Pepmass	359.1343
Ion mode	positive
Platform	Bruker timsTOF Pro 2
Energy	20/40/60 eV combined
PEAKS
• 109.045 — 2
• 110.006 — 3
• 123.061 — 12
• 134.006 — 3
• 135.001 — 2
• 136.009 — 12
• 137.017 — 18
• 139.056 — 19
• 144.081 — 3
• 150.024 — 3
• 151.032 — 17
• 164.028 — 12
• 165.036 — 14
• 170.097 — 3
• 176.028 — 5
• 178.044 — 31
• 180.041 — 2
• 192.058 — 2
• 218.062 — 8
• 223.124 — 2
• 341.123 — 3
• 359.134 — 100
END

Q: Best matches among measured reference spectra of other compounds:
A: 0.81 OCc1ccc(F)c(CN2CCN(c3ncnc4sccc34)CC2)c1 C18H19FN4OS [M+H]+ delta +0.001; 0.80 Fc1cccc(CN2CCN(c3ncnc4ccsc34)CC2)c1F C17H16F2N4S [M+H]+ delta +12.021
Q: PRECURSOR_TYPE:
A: [M+H]+
Q: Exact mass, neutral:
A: 358.1264
Q: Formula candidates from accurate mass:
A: C9H19F5N4O5 (-1.5 ppm), C18H19FN4OS (+1.9 ppm), C10H23FN6O3S2 (+3.7 ppm); 90 CHNOPSFCl formulas within 10 ppm
Q: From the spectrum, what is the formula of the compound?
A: C18H19FN4OS
Q: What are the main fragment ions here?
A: 178.044 C8H8N3S+; 164.028 C7H6N3S+; 139.056 C8H8FO+; 137.017 C6H5N2S+; 123.061 C8H8F+
Q: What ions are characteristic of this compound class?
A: 109.045 = fluorobenzyl
Q: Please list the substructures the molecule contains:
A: alcohol, tertiary amine, benzene ring, piperazine, thiophene, pyrimidine, aryl fluoride
Q: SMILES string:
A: OCc1ccc(F)c(CN2CCN(c3ncnc4ccsc34)CC2)c1
